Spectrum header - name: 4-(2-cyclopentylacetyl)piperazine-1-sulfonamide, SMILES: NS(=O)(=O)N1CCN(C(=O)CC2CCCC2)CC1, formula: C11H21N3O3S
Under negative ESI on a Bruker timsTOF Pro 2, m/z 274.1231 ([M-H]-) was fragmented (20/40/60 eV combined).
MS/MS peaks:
# major [>30%]
274.122 [C11H20N3O3S-], 164.050 [C4H10N3O2S-]
# moderate [5-30%]
77.965 [NO2S-], 78.973 [HNO2S-], 126.093 [C7H12NO-]
# minor [<5%]
195.151 [C11H19N2O-], 79.981 [H2NO2S-], 94.991 [H3N2O2S-]
CCS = 172.9
